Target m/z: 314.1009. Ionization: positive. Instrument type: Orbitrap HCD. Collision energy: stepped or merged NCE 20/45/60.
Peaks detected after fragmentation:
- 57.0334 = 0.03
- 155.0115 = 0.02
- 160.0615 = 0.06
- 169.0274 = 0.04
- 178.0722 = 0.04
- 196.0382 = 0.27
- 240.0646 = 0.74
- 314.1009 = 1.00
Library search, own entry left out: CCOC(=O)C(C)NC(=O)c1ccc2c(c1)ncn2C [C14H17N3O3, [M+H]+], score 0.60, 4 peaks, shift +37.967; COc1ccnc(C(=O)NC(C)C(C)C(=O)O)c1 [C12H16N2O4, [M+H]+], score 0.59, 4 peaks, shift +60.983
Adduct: [M+H]+
Elemental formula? C12H16ClN5O3
Propose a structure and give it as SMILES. OCC(O)Cn1cnc(Cl)c2nc(N3CCOCC3)nc1-2
